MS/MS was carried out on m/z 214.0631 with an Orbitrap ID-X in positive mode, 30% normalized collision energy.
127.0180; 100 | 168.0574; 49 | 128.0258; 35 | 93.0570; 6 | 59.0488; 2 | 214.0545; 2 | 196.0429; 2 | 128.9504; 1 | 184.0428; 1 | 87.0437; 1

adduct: [M+H]+
formula: C10H12ClNO2
precursor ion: C10H13ClNO2+
fragments: 168.0574 C9H11ClN+; 128.0258 C6H7ClN+; 93.0570 C6H7N+
smiles: O=C(O)C(C)(C)Nc1ccc(Cl)cc1
